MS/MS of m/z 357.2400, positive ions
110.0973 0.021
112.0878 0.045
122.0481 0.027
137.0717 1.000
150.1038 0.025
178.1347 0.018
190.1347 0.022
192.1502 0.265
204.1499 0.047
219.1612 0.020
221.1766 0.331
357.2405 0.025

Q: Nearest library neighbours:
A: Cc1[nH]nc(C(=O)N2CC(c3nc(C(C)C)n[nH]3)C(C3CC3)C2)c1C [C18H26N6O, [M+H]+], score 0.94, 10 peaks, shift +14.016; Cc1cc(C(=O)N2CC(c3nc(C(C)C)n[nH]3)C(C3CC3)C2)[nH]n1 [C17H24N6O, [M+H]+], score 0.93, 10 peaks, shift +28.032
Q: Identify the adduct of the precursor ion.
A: [M+H]+
Q: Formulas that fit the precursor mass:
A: C11H30ClFN10 (-0.1 ppm), C19H28N6O (+0.7 ppm), C12H33N6O4P (+7.4 ppm); 28 CHNOPSFCl formulas within 10 ppm
Q: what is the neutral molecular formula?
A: C19H28N6O
Q: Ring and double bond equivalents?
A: 9
Q: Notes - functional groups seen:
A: amide; pyrrolidine; pyrazole
Q: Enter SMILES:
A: CC(C)c1n[nH]c(C2CN(C(=O)c3cc(C(C)C)[nH]n3)CC2C2CC2)n1
Q: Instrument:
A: Bruker timsTOF Pro 2
Q: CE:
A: 40 eV
Q: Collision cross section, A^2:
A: 193.5
